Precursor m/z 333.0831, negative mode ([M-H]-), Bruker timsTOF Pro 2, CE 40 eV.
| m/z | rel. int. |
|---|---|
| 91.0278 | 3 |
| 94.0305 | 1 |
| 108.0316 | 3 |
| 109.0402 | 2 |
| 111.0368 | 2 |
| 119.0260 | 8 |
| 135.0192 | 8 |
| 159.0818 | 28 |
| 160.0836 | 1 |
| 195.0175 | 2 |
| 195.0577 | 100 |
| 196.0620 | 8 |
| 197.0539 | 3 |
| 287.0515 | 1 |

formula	C17H16ClFN2O2
smiles	O=C(Nc1ccncc1F)C1(c2cccc(Cl)c2)CCOCC1
name	4-(3-chlorophenyl)-N-(3-fluoropyridin-4-yl)oxane-4-carboxamide
